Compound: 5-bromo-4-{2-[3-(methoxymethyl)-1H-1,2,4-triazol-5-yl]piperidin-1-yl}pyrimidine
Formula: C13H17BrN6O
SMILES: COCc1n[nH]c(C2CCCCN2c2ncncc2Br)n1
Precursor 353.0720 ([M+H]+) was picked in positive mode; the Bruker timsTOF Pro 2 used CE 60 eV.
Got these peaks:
mz,relative abundance,ion
77.0393,244,
80.0498,197,C5H6N+
94.0657,173,
118.0650,146,
120.0810,151,
129.9289,213,
131.9452,417,
132.0569,140,C7H6N3+
133.0642,240,
148.0876,153,C8H10N3+
156.9401,287,C4H2BrN2+
158.9561,205,C4H4BrN2+
173.9665,554,C4H5BrN3+
185.9667,999,C5H5BrN3+
225.9976,260,C8H9BrN3+
267.0243,238,
